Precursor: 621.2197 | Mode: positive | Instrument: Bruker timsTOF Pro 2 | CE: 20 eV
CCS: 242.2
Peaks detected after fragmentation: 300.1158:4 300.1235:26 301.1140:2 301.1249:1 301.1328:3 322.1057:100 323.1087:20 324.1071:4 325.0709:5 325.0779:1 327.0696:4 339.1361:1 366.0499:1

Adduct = [2M+Na]+
Formula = C17H17NO4
Fragments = 322.1057 C17H17NNaO4+
